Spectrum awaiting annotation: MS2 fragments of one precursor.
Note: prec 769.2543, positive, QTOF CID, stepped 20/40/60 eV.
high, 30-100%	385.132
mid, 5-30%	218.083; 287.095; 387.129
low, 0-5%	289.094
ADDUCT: [2M+H]+
FORMULA: C21H21ClN2O3
SMILES: O=C(Nc1cccc(C(=O)N2CCc3ccc(Cl)cc3C2)c1)C1CCCO1
